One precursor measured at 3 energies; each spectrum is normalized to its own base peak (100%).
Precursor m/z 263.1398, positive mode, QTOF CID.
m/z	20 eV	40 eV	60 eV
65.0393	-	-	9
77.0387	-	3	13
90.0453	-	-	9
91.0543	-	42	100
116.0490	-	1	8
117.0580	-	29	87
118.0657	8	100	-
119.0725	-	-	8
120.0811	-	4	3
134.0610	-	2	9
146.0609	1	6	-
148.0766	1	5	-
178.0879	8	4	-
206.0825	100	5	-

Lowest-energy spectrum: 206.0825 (C11H12NO3+) on top. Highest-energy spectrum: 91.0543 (C7H7+) on top.
adduct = [M+H]+
formula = C14H18N2O3
smiles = COC(=O)CNc1cc(C(=O)NC2CC2)ccc1C
